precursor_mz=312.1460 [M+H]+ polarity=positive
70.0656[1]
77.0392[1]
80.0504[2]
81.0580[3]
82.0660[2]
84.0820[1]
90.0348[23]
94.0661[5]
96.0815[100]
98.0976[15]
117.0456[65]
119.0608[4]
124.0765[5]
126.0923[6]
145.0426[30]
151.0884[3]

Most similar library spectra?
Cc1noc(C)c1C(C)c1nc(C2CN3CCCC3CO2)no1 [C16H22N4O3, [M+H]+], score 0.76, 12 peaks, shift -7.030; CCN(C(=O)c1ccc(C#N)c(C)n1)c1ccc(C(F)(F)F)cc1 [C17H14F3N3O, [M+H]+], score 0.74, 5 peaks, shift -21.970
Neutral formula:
C16H17N5O2
Q: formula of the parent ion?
C16H18N5O2+
Substructures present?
tertiary amine; benzene ring; morpholine; pyrrolidine; imidazole
Any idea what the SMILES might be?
c1nc2cc(-c3nc(C4CN5CCCC5CO4)no3)ccc2[nH]1
MS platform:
Bruker timsTOF Pro 2
Which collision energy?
60 eV
Collision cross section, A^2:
182.1
